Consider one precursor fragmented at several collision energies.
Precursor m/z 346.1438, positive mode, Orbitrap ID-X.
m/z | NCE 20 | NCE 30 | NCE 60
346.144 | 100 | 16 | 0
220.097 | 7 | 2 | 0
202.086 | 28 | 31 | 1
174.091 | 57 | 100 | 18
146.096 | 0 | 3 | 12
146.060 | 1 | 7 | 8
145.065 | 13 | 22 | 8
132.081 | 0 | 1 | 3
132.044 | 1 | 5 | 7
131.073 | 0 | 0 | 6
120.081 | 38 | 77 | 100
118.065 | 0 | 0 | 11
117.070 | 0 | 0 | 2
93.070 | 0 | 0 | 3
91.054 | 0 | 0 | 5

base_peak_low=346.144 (C22H20NO3+); base_peak_high=120.081 (C8H10N+)
Q: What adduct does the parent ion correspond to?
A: [M+H]+
Q: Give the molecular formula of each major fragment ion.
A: 202.086 C12H12NO2+, 174.091 C11H12NO+, 146.096 C10H12N+, 145.065 C10H9O+, 120.081 C8H10N+, 118.065 C8H8N+
Q: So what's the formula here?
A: C22H19NO3
Q: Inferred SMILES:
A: Cc1ccc(N2CC(C(=O)Oc3cccc4ccccc34)CC2=O)cc1
